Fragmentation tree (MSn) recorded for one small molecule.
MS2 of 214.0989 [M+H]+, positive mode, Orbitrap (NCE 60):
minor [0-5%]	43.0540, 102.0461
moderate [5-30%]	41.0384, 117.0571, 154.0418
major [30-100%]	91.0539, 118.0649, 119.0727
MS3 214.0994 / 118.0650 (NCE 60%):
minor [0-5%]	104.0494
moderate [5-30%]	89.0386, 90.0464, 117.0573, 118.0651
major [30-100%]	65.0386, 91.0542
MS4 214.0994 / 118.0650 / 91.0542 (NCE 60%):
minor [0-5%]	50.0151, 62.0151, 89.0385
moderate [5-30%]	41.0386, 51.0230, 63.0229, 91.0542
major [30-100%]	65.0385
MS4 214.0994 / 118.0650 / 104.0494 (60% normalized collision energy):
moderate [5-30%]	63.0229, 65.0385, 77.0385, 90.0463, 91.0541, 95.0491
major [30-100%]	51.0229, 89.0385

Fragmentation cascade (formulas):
C11H17ClNO+, minus C3H9ClO gives C8H8N+, minus CHN gives C7H7+
C11H17ClNO+, minus C3H9ClO gives C8H8N+, minus CH2 gives C7H6N+
{"formula": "C11H16ClNO", "class": "Halobenzenes", "name": "Clorprenaline", "smiles": "CC(C)NCC(O)c1ccccc1Cl"}
